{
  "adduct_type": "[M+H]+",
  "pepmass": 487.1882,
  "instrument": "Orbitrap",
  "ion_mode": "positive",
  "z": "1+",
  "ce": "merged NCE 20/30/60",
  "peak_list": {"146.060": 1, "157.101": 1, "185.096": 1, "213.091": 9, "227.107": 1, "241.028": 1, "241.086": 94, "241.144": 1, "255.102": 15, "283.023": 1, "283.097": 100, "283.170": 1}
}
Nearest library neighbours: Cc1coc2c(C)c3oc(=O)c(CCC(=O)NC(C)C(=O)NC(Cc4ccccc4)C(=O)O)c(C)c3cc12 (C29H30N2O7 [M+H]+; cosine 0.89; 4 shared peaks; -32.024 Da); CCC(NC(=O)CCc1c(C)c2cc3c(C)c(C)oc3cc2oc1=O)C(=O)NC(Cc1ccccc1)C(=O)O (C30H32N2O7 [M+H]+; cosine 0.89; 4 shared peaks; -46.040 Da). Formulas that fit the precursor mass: C26H28F6S (-1.4 ppm), C34H27FS (-1.7 ppm), C23H32FO8P (-2.0 ppm), C20H28ClF5N4O2 (-2.4 ppm), C28H26N2O6 (+3.8 ppm); 162 CHNOPSFCl formulas within 5 ppm. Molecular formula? C28H26N2O6. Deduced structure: c1(=O)oc2cc3oc(C)c(C)c3cc2c(C)c1CCC(=O)NC(Cc1c[nH]c2ccccc12)C(=O)O. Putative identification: EiM07-28450.
